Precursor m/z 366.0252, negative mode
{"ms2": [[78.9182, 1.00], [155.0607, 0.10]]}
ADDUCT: [M-H]-
NEUTRAL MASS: 367.0320
FORMULA: C18H14BrN3O
FRAGMENTS: 78.9182 Br-
DIAGNOSTIC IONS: 78.9182 = bromide
SMILES: O=C(NCc1ccccc1Br)c1ccc(-c2cccnc2)nc1
NAME: N-[(2-BROMOPHENYL)METHYL]-[2,3'-BIPYRIDINE]-5-CARBOXAMIDE
INSTRUMENT: Orbitrap ID-X
COLLISION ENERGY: NCE 60
